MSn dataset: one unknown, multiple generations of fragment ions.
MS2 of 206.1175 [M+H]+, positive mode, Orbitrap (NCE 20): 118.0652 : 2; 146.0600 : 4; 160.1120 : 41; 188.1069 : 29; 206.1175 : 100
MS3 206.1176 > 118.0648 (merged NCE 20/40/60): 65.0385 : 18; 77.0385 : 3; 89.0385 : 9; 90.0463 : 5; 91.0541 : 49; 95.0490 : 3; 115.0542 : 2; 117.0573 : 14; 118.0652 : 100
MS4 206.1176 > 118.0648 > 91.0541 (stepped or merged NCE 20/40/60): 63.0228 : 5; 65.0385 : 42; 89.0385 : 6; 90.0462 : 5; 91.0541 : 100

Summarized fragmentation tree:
C12H16NO2+ -(C4H8O2)-> C8H8N+ -(CHN)-> C7H7+
Formula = C12H15NO2
Smiles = O=C(O)Cc1ccccc1N1CCCC1
Name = 2-[2-(pyrrolidin-1-yl)phenyl]acetic acid
